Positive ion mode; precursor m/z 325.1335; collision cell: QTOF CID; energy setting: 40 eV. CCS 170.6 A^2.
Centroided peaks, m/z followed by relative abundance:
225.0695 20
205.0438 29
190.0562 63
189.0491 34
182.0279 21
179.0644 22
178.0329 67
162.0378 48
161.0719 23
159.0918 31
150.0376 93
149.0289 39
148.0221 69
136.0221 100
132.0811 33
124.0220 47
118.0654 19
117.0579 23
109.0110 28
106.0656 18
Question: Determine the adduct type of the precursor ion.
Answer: [M+H]+
Question: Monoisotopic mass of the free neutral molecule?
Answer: 324.1256
Question: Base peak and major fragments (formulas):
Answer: 150.0376 C8H8NS+, 148.0221 C8H6NS+, 136.0221 C7H6NS+
Question: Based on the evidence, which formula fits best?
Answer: C14H20N4O3S
Question: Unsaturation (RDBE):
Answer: 7
Question: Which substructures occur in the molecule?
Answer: aniline nitrogen; sulfonamide; urea; benzene ring; piperazine
Question: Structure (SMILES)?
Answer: NS(=O)(=O)c1ccccc1N1CCN(C(=O)NC2CC2)CC1
Question: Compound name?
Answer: N-cyclopropyl-4-(2-sulfamoylphenyl)piperazine-1-carboxamide
